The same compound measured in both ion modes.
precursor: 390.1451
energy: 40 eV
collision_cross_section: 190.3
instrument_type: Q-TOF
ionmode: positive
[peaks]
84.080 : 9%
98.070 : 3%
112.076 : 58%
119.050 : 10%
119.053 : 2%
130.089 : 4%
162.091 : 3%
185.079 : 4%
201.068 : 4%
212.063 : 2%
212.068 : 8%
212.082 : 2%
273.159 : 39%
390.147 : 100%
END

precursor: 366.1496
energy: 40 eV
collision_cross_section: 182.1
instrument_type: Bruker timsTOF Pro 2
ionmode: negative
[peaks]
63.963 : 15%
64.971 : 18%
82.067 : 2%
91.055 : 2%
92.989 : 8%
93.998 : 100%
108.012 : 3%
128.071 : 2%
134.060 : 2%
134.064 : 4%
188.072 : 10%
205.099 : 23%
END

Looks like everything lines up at 367.1559 from 390.1451 as [M+Na]+, 367.1569 from 366.1496 as [M-H]- neutral.
What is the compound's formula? C17H25N3O4S. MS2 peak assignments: from the [M+Na]+ precursor, 273.159 C16H21N2O2+; 212.068 C11H11NNaO2+; 119.050 C8H7O+; 112.076 C6H10NO+; 84.080 C5H10N+. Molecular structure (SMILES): c1(C(=O)NC(C)C(=O)N2CCCC2CS(=O)(=O)NC)cccc(C)c1. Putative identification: 3-methyl-N-(1-{2-[(methylsulfamoyl)methyl]pyrrolidin-1-yl}-1-oxopropan-2-yl)benzamide.
